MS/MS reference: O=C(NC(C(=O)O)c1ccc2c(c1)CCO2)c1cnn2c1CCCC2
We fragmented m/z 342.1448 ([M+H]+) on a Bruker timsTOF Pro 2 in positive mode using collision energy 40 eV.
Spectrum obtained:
- dominant: 149.0605, 149.0711, 177.0554
- intermediate: 121.0659 [C8H9O+]
- minor: 77.0467, 91.0553 [C7H7+], 94.0658, 121.0401 [C6H5N2O+], 121.0779 [C7H9N2+], 128.0394, 131.0519 [C9H7O+]
